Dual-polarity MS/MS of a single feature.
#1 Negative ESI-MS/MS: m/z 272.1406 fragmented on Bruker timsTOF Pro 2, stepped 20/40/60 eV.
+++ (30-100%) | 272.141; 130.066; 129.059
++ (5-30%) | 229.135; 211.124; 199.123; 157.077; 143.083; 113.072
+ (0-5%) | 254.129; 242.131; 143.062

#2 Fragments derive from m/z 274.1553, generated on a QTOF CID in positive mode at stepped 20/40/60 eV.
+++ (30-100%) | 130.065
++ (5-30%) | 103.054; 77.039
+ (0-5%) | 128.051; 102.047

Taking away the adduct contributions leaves 273.1479 from 272.1406 as [M-H]-, 273.1480 from 274.1553 as [M+H]+.
Which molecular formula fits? C15H19N3O2. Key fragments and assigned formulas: from the [M+H]+ precursor, 130.065 C9H8N+, 77.039 C6H5+. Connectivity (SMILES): CC1OCCN(Cc2cccc3cc[nH]c23)C1C(N)=O.
